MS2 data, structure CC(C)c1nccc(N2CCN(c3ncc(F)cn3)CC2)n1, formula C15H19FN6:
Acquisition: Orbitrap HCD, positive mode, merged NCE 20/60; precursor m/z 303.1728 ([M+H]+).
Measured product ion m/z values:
idx,MZ,I(rel),annotation
1,303.173,100,C15H20FN6+
2,166.077,58,C8H9FN3+
3,164.118,25,C9H14N3+
4,95.060,12,
5,137.107,8,
6,140.062,7,C6H7FN3+
7,124.030,5,C5H3FN3+
8,151.054,5,
9,69.044,5,
10,115.030,5,
11,247.108,4,
12,149.095,4,
13,176.062,4,
14,96.044,3,
15,123.091,3,C7H11N2+
16,194.109,3,
17,167.073,3,C7H8FN4+
18,136.099,3,
19,57.070,3,
20,68.049,3,C4H6N+
